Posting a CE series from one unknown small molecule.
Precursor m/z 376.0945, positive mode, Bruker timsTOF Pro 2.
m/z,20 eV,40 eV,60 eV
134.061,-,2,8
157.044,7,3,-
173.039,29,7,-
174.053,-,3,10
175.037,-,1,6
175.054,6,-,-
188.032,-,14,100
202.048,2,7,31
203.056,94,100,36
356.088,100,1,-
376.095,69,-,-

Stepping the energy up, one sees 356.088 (C15H16F2N3O3S+) lose its lead to 188.032 (C8H5F3NO+).
ADDUCT	[M+H]+
FRAGMENTS	356.088 C15H16F2N3O3S+, 202.048 C9H7F3NO+, 188.032 C8H5F3NO+
FORMULA	C15H16F3N3O3S
SMILES	n1(C(C)C)cnc(S(=O)(=O)N2CCOc3ccc(C(F)(F)F)cc32)c1
NAME	4-{[1-(propan-2-yl)-1H-imidazol-4-yl]sulfonyl}-6-(trifluoromethyl)-3,4-dihydro-2H-1,4-benzoxazine
